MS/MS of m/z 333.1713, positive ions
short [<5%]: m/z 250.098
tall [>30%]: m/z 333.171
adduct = [M+H]+
candidate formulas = C9H25FN6O4S (-0.5 ppm), C20H20N4O (+0.9 ppm), C9H23ClF2N8O (-3.4 ppm), C11H26ClFN4O4 (+4.1 ppm), C19H24O5 (+5.0 ppm); 23 CHNOPSFCl formulas within 5 ppm
formula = C20H20N4O
smiles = c1cccc2cc(-c3nnc(CCCC)o3)n(Cc3ccccn3)c12
instrument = Orbitrap ID-X
collision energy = NCE 20
